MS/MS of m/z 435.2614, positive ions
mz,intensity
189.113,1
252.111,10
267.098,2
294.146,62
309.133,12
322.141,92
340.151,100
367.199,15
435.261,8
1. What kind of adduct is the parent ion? [M+H]+
2. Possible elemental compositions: C23H30N8O (-0.3 ppm), C20H36F2N4O2S (+3.3 ppm), C12H32F2N10O5 (+3.7 ppm), C21H35N6O2P (-4.1 ppm), C17H35ClN8O3 (+4.7 ppm); 37 CHNOPSFCl formulas within 5 ppm
3. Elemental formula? C23H30N8O
4. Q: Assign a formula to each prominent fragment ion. 367.199 C18H23N8O+, 322.141 C16H16N7O+, 309.133 C15H15N7O+, 294.146 C15H16N7+
5. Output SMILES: CN(C)C(=O)c1cc2cnc(Nc3ccc(N4CCNCC4)cn3)nc2n1C1CCCC1
6. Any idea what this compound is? Ribociclib
7. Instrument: Orbitrap ID-X
8. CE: 45% (normalized)
